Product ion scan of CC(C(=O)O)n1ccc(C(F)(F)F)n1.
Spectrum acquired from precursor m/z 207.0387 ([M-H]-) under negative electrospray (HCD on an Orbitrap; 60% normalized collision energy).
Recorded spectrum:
peak 62.0031 / 0.04
peak 66.0344 / 0.10
peak 68.9952 / 1.00
peak 76.0188 / 0.06
peak 82.0093 / 0.17
peak 93.0453 / 0.04
peak 135.0170 / 0.05
peak 143.0420 / 0.07
